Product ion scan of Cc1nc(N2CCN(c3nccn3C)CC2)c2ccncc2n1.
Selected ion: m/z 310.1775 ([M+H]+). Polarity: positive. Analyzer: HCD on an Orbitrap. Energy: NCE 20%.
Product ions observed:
124.087;0.08 150.103;0.02 151.098;0.08 187.098;0.11 310.178;1.00
